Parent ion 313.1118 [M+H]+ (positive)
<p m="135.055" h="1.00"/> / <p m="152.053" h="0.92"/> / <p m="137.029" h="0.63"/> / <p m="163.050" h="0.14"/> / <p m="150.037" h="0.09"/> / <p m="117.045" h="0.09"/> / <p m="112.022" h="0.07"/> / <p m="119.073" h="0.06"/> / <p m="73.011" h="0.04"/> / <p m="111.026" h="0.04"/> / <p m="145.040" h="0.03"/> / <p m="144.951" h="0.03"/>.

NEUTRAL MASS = 312.1045
FORMULA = C16H16N4OS
FRAGMENTS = 152.053 C8H10NS+; 150.037 C8H8NS+; 137.029 C7H7NS+; 117.045 C7H5N2+; 112.022 C5H6NS+
GROUPS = amide; pyridine; pyrrolidine; thiazole
SMILES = Cc1csc(C2CCCN2C(=O)c2ccc3cc[nH]c3n2)n1
INSTRUMENT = Orbitrap ID-X
COLLISION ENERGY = NCE 60
